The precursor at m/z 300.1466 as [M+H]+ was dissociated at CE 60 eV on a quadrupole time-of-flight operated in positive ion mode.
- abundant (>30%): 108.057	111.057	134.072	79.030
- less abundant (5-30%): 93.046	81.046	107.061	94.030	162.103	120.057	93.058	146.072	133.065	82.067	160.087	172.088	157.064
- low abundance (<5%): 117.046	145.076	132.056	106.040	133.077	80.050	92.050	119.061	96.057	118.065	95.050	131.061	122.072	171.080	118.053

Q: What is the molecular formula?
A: C15H17N5O2
Q: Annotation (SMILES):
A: O=C(Nc1ncccc1O)C1CCN(c2cnccn2)CC1
Q: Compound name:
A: N-(3-hydroxypyridin-2-yl)-1-(pyrazin-2-yl)piperidine-4-carboxamide
